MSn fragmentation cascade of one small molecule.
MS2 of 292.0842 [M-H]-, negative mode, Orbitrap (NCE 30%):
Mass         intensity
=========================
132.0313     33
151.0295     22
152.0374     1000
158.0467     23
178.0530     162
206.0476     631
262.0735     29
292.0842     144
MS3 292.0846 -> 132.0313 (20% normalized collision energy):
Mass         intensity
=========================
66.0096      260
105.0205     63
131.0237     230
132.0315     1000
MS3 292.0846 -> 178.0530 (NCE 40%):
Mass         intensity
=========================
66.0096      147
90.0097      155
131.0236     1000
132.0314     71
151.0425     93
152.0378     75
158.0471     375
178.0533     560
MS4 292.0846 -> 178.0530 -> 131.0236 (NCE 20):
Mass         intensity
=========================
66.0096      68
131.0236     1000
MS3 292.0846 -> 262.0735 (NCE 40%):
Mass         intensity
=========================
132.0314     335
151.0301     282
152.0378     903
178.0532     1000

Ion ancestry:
C12H11FN5O3- -(C7H9FO3)-> C5H2N5-
C12H11FN5O3- -(C5H6O3)-> C7H5FN5- -(C2H4F)-> C5HN5-
C12H11FN5O3- -(CH2O)-> C11H9FN5O2-
FORMULA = C12H12FN5O3
SMILES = C1(n2cnc3c(N)nc(F)nc32)CC(O)C(C#C)(CO)O1
NAME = Islatravir
